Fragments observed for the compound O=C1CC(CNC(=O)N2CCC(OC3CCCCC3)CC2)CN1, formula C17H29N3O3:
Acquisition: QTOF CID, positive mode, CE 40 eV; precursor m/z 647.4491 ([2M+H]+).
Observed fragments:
abundant: 128.0714 / 224.1402 / 242.1509 / 324.2294 | less abundant: 84.0817 / 102.0922 / 110.0611 / 184.1705 | low abundance: 141.0665
